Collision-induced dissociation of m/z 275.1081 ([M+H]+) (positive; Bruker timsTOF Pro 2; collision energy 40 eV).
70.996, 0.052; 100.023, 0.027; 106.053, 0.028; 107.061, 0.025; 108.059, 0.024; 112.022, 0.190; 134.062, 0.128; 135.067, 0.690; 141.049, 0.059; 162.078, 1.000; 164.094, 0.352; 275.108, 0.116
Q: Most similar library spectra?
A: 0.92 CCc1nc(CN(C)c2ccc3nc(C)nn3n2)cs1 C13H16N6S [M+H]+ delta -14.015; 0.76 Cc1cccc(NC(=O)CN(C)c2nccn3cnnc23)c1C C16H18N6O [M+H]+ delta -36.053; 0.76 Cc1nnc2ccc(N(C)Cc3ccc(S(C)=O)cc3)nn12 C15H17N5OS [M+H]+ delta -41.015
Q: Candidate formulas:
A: C7H17F2N4O3P (+0.7 ppm), C12H14N6S (+2.8 ppm), C8H14N6O5 (-6.4 ppm), C14H15ClN4 (+8.4 ppm), C9H20FO6P (+9.7 ppm); 32 CHNOPSFCl formulas within 10 ppm
Q: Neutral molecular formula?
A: C12H14N6S
Q: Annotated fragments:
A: 164.094 C7H10N5+, 162.078 C7H8N5+, 141.049 C6H9N2S+, 135.067 C6H7N4+, 112.022 C5H6NS+
Q: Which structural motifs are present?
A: thiazole
Q: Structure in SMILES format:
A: Cc1nc2ccc(N(C)Cc3csc(C)n3)nn2n1
